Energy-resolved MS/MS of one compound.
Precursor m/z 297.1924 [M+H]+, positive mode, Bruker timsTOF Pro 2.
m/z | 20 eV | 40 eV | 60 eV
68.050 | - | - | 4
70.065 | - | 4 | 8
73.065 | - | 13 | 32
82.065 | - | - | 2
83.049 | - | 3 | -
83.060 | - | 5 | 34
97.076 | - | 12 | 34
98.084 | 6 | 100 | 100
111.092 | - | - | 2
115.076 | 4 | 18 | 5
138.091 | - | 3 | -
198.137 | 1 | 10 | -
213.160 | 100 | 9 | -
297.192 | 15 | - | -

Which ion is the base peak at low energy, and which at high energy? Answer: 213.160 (C11H21N2O2+) and 98.084 (C5H10N2+), respectively.
FORMULA	C14H24N4O3
SMILES	COC(=O)CC(C)CN1CCN(C)C(c2nc(C)no2)C1
